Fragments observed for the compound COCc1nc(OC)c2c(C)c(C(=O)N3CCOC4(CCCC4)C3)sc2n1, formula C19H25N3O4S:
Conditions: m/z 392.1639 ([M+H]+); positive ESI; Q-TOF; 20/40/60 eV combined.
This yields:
| ProductMz | norm. int. % |
| ----- | ----- |
| 152.017 | 7 |
| 163.034 | 13 |
| 193.044 | 55 |
| 206.051 | 7 |
| 220.033 | 14 |
| 248.086 | 8 |
| 360.138 | 66 |
| 392.164 | 100 |
CCS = 197.8
